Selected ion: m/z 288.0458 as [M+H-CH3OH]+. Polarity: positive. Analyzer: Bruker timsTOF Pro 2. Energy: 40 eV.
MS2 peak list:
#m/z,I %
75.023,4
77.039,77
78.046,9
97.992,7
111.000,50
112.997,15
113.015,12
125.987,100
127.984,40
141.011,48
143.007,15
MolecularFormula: C13H18ClNO4S. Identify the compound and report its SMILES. COCC1CCC1NS(=O)(=O)c1cc(OC)ccc1Cl.
